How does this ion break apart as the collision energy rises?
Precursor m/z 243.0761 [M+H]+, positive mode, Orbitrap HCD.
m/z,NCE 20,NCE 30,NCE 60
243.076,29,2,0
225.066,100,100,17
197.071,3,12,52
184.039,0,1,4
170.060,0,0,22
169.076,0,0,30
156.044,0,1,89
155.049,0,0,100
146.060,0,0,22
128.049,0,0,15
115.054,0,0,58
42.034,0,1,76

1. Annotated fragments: 225.066 C13H9N2O2+, 197.071 C12H9N2O+, 169.076 C11H9N2+
2. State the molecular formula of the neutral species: C13H10N2O3
3. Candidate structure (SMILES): Cn1cc(C(=O)O)c(-c2coc3ccccc23)n1
